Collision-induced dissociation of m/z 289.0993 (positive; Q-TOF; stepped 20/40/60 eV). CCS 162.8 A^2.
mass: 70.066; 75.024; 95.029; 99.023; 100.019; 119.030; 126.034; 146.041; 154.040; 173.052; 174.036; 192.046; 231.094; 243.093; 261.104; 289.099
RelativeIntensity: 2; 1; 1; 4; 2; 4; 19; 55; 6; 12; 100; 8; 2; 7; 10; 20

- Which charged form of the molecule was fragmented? [M+H]+
- What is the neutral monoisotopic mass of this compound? 288.0910
- Report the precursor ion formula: C15H14FN2O3+
- Formula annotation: C15H13FN2O3
- Can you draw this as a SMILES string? CC1(NC(=O)c2cc(F)cc3cccnc23)CCOC1=O
